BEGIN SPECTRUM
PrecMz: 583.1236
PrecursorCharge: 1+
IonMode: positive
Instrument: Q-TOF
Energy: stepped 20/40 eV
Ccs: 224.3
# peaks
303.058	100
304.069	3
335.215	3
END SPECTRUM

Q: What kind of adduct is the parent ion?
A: [2M+Na]+
Q: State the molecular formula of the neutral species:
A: C13H13FN2O2S
